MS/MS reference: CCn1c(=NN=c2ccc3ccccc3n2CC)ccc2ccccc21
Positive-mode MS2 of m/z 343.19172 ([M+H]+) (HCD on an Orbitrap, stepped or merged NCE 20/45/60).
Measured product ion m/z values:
high [over 30%]: 144.06823 171.09180 343.19038 | mid [5 to 30%]: 146.06005 169.07616 199.12290 257.10732 270.10253 314.15240 | low [up to 5%]: 144.08063
